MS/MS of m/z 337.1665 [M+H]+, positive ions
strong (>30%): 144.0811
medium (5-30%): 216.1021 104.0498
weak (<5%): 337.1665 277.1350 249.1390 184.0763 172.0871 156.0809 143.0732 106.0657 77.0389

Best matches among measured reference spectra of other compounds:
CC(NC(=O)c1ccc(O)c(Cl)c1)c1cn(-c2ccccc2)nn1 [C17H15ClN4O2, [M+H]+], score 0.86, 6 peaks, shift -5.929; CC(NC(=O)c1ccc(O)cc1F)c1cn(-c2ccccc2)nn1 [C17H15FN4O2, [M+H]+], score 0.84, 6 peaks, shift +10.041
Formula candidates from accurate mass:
C12H25F4N2O2P (+0.7 ppm), C19H20N4O2 (+1.8 ppm), C11H24N6O4S (+3.7 ppm), C11H25ClN8S (-5.7 ppm), C12H17FN10O (+6.4 ppm); 44 CHNOPSFCl formulas within 10 ppm
Formula:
C19H20N4O2
Precursor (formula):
C19H21N4O2+
Annotated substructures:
ester, methoxy, aniline nitrogen, benzene ring
Canonical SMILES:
COC(=O)Cc1cccc(NC(C)c2cn(-c3ccccc3)nn2)c1
Which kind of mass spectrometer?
Bruker timsTOF Pro 2
CE:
20 eV
Collision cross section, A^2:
181.1
